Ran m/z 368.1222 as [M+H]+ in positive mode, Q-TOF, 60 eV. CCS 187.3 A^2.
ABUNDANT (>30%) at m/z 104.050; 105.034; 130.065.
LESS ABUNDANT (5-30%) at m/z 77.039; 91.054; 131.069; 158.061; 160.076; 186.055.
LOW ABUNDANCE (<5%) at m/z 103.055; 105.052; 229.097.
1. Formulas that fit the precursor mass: C17H16F3N3O3 (+1.5 ppm), C14H17F4N3O4 (-1.6 ppm), C15H13N9O3 (+2.1 ppm), C10H13F4N9O2 (+5.7 ppm), C12H19F2N5O4S (+6.4 ppm); 105 CHNOPSFCl formulas within 10 ppm
2. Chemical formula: C17H16F3N3O3
3. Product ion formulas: 186.055 C11H8NO2+; 160.076 C10H10NO+; 158.061 C10H8NO+; 130.065 C9H8N+; 77.039 C6H5+
4. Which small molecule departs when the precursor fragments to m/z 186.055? C6H9F3N2O
5. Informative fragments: 77.039 = phenyl
6. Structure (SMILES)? Cc1nc(-c2ccccc2)oc1C(=O)NC1CCN(CC(F)(F)F)C1=O
